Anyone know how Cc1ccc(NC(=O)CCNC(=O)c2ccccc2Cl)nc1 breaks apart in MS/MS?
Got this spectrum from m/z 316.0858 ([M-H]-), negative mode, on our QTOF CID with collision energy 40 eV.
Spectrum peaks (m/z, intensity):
105.046  75
107.062  999
107.066  340
161.073  183
Collision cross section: 175.3
